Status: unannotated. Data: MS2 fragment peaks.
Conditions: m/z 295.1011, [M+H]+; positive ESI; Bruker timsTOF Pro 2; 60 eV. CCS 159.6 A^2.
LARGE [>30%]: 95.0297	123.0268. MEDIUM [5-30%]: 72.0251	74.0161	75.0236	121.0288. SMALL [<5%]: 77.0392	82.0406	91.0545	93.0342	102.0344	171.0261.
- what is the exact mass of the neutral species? 294.0928
- Molecular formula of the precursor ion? C13H13F2N4O2+
- Determine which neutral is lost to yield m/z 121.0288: C6H8F2N4
- What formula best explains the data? C13H12F2N4O2
- How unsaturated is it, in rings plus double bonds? 9
- Predicted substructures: amide; benzene ring
- In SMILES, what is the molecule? O=C(c1ccccc1OC(F)F)N1CCn2cnnc2C1
